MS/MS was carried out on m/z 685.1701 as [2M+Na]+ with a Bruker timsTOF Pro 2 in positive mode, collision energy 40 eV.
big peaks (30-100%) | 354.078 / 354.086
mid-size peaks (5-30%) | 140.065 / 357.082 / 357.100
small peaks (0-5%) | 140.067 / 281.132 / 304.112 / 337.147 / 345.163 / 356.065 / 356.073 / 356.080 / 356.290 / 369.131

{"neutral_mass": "331.0912", "precursor_ion": "C28H42N2NaO8S4+", "fragments": "140.067 C5H11NNaO2+", "formula": "C14H21NO4S2", "smiles": "Cc1ccsc1S(=O)(=O)N1CC(C)(C)OC2(CCOC2)C1"}
